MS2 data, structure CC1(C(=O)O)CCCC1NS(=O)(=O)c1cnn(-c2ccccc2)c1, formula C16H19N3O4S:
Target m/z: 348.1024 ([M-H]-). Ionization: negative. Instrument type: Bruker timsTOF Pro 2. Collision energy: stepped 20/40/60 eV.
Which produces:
m/z: 77.965 92.050 116.050 141.045 143.062 147.056 195.023 207.023 222.035 348.102
norm. int.: 16 8 5 4 56 2 3 2 53 100
